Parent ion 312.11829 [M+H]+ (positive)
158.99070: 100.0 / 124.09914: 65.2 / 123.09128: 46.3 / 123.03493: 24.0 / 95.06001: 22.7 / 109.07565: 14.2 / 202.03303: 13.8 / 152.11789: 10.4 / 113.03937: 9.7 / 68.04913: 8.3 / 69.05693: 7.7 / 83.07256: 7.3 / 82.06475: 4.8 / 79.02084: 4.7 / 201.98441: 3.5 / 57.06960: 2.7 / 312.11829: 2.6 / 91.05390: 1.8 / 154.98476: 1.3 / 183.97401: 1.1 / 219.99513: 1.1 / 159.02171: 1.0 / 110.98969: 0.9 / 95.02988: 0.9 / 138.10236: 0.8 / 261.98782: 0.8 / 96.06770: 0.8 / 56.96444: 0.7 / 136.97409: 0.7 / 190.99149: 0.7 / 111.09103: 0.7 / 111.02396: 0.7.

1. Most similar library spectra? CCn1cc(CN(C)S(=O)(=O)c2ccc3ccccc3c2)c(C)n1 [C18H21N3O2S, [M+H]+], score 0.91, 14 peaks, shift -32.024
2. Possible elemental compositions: C12H12F3N7 (+1.2 ppm), C14H18FN3O2S (+2.0 ppm), C13H23ClFNO2S (-3.8 ppm); 18 CHNOPSFCl formulas within 5 ppm
3. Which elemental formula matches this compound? C14H18FN3O2S
4. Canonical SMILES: CCn1cc(CN(C)S(=O)(=O)c2ccc(F)cc2)c(C)n1
5. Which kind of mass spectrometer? Orbitrap ID-X
6. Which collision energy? NCE 45%
